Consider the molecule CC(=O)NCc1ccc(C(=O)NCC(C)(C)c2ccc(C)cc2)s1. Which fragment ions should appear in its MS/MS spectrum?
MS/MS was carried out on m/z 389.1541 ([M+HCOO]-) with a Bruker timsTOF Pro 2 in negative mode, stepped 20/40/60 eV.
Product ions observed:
112.0222 = 8 = C5H6NS-, 154.0334 = 42 = C7H8NOS-, 343.1483 = 100 = C19H23N2O2S-
